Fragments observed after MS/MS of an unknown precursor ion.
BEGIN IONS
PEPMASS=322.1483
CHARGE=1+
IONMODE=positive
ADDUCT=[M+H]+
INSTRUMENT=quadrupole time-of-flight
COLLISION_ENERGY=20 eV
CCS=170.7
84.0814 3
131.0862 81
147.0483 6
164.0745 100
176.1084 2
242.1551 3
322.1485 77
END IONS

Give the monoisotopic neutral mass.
321.1399
Give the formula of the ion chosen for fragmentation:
C17H24NO3S+
Identify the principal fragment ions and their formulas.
242.1551 C16H20NO+, 164.0745 C6H14NO2S+, 147.0483 C6H11O2S+, 131.0862 C10H11+, 84.0814 C5H10N+
What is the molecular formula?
C17H23NO3S
double_bond_equivalents:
7
Structure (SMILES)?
CS(=O)(=O)CC1(CNC(=O)C2CCCc3ccccc32)CC1
Name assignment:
N-{[1-(methanesulfonylmethyl)cyclopropyl]methyl}-1,2,3,4-tetrahydronaphthalene-1-carboxamide
